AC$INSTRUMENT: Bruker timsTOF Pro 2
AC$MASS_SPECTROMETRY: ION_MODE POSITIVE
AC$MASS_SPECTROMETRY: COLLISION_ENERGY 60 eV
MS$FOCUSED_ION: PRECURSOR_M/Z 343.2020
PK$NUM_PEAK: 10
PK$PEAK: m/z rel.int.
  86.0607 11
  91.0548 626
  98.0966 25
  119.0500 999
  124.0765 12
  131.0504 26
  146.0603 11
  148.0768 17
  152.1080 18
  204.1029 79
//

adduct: [M+H]+
fragments: 204.1029 C12H14NO2+; 119.0500 C8H7O+; 91.0548 C7H7+
formula: C20H26N2O3
rdbe: 9
groups: amide, benzene ring
smiles: O=C(NCCCN(C(=O)C1CCC1)C1CC1)C1COc2ccccc21
